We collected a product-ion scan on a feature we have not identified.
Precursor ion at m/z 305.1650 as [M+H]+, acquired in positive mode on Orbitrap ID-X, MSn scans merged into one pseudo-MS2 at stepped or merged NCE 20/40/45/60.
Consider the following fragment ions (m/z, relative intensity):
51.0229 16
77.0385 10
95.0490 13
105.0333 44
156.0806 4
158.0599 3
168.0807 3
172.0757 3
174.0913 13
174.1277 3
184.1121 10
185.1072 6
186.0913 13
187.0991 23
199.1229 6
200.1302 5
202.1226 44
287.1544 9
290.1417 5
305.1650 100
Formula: C20H20N2O. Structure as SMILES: Cc1c(C)n2c3c(cc(NC(=O)c4ccccc4)cc13)CCC2. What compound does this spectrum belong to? N-(1,2-dimethyl-5,6-dihydro-4H-pyrrolo[3,2,1-ij]quinolin-8-yl)benzamide.
